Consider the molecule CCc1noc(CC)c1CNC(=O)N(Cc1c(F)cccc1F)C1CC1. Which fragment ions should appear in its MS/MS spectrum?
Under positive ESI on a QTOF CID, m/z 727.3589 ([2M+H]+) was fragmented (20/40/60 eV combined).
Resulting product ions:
# s [>30%]
364.1835 [C19H24F2N3O2+]
# m [5-30%]
126.0921 [C7H12NO+], 239.0993 [C12H13F2N2O+]
# w [<5%]
138.0924
CCS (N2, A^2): 260.4
